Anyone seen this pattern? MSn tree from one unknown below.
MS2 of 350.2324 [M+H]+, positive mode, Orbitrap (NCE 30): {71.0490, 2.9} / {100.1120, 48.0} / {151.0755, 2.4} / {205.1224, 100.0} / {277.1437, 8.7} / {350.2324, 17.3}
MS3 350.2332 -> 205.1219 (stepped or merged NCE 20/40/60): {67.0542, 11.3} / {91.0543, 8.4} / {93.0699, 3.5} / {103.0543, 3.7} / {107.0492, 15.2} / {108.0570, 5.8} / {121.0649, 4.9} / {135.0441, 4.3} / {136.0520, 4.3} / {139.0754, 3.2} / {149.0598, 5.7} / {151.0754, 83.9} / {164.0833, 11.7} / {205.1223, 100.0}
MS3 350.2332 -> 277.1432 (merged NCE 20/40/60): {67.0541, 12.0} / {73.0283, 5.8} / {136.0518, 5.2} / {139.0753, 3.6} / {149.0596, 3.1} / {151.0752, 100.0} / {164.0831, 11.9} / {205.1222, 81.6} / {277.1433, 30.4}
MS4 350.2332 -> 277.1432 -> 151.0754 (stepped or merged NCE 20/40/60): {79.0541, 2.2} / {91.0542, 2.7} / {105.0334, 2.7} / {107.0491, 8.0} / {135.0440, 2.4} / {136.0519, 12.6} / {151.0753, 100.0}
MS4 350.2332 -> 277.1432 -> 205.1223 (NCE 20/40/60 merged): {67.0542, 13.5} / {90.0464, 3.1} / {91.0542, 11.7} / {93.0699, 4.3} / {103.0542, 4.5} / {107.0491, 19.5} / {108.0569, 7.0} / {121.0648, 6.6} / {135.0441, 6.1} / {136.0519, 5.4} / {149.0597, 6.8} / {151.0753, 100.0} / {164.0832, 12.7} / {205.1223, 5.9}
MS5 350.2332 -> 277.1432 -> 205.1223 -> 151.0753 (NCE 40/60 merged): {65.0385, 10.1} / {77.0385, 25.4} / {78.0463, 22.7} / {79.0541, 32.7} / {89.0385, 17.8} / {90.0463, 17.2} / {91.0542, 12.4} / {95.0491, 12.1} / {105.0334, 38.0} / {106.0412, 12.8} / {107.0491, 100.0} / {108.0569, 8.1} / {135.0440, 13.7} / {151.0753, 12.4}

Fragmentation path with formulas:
C20H32NO4+ -(C7H15NO2)-> C13H17O2+
C20H32NO4+ -(C4H11N)-> C16H21O4+ -(C7H10O2)-> C9H11O2+
C20H32NO4+ -(C4H11N)-> C16H21O4+ -(C3H4O2)-> C13H17O2+ -(C4H6)-> C9H11O2+
Q: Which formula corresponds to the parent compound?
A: C20H31NO4
Q: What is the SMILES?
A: CCN(CC)CCOC(=O)C1(c2ccc(OC)c(OC)c2)CCCC1
